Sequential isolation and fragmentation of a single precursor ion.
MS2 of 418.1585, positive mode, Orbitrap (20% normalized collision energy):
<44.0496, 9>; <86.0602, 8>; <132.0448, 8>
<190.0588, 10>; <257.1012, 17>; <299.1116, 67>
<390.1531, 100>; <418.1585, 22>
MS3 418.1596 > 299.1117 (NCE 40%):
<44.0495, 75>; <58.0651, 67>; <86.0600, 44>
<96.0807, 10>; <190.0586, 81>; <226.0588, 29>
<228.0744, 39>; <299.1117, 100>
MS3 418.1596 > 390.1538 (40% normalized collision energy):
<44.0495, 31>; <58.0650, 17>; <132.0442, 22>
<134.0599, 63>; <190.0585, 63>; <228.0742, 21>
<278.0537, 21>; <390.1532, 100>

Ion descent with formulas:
C19H19F3N7O+ -(C6H5N3)-> C13H14F3N4O+
C19H19F3N7O+ -(N2)-> C19H19F3N5O+
Question: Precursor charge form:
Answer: [M+H]+
Question: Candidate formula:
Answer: C19H18F3N7O
Question: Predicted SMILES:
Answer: O=C(Cn1nnc2ccccc21)N1CC2CN(c3nccc(C(F)(F)F)n3)CC2C1
